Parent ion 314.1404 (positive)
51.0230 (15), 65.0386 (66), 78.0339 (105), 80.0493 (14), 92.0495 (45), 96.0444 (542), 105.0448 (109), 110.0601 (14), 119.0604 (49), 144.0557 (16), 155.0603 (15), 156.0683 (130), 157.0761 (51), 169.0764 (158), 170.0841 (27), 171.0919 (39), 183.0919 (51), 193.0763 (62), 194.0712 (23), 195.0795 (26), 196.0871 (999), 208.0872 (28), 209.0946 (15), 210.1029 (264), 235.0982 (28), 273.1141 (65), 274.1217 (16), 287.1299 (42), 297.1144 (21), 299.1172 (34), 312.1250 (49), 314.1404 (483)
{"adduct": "[M+H]+", "formula": "C19H15N5", "smiles": "c1ccc(-c2nc3c(c(-n4ccc5cnccc54)n2)CCC3)nc1", "instrument": "Orbitrap ID-X", "collision_energy": "NCE 60%"}
